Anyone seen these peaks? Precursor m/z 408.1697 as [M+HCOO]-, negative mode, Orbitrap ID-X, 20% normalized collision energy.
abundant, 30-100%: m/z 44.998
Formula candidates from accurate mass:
C19H26ClN3O2 (+0.4 ppm), C17H22FN5O3 (+2.3 ppm), C13H26F4N3O2P (+4.5 ppm), C15H19F2N9 (-4.5 ppm); 27 CHNOPSFCl formulas within 5 ppm
Write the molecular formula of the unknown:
C19H26ClN3O2
How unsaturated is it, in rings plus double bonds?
8
Proposed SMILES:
Cn1cc(CCNC(=O)NC2CCC(CO)CC2)c2ccc(Cl)cc21
